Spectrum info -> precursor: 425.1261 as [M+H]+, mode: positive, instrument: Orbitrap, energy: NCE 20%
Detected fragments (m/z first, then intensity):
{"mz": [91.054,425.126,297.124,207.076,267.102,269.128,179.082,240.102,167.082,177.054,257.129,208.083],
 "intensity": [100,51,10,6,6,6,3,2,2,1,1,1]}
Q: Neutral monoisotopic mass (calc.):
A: 424.1190
Q: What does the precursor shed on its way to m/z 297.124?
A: C6H5ClO
Q: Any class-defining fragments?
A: 91.054 = benzyl/tropylium
Q: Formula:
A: C23H21ClN2O4
Q: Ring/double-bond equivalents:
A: 14
Q: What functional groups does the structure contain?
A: amide; methoxy; benzene ring; aryl chloride
Q: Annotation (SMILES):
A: c1ccc(C=NNC(=O)COc2ccc(Cl)cc2)c(OCc2ccccc2)c1OC
